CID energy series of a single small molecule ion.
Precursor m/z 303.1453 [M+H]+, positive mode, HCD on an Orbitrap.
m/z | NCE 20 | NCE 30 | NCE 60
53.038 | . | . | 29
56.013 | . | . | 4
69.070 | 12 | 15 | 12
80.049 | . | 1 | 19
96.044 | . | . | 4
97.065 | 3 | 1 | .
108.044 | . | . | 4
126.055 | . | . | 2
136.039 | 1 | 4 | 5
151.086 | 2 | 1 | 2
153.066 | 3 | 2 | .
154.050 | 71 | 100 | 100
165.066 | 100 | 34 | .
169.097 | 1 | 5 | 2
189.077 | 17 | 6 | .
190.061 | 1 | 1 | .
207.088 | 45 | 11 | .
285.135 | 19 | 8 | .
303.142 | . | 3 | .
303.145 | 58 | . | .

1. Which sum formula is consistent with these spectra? C15H18N4O3
2. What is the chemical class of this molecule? Carboxylic acids and derivatives / Carboxylic acid derivatives
3. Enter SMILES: O=C(NCc1noc(C2CCCC2)n1)c1coc(C2CC2)n1
